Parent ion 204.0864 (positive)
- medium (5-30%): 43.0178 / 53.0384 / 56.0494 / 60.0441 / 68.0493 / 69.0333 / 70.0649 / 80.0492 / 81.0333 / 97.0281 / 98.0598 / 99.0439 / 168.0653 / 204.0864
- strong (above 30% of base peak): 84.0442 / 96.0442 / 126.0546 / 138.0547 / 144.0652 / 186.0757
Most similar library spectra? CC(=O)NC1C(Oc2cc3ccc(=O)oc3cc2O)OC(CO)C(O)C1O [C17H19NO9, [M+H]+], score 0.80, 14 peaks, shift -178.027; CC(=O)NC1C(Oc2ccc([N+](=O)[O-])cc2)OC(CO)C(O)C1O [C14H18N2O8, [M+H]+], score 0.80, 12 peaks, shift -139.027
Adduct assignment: [M+H-H2O]+
What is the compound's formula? C8H15NO6
Main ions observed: 144.0652 C6H10NO3+, 138.0547 C7H8NO2+, 126.0546 C6H8NO2+, 96.0442 C5H6NO+, 84.0442 C4H6NO+
Sum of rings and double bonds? 2
Chemical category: Organic oxygen compounds / Organooxygen compounds
Biosynthetic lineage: Carbohydrates; Aminosugars and aminoglycosides; Aminosugars
What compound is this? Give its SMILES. CC(=O)NC(C=O)C(O)C(O)C(O)CO
Anyone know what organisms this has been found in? Phaseolus vulgaris, Homo sapiens
Instrument: Orbitrap ID-X, MSn scans merged into one pseudo-MS2
Energy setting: NCE 15/20/40/60 merged
